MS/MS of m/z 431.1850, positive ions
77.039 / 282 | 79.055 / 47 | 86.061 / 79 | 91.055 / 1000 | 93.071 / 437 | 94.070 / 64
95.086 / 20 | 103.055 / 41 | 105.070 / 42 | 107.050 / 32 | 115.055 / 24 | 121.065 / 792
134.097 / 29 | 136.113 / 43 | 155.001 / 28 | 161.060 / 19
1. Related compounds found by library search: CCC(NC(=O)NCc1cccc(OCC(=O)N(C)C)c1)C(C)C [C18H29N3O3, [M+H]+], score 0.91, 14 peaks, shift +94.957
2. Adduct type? [M+H]+
3. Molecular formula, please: C22H27ClN4O3
4. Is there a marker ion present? 91.055 = benzyl/tropylium; 77.039 = phenyl
5. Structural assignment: CN(C)C(=O)COc1cccc(CNc2ncc(C(=O)N3CCCCC3)cc2Cl)c1
6. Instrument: Bruker timsTOF Pro 2
7. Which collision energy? 60 eV
8. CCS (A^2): 199.8
